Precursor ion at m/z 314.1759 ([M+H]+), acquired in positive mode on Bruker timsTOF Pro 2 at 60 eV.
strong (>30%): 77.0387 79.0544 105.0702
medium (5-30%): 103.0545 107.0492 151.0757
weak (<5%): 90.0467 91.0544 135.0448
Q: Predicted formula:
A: C19H23NO3
Q: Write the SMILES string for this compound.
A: COc1ccc(CCC(=O)NCc2ccc(C)cc2)cc1OC
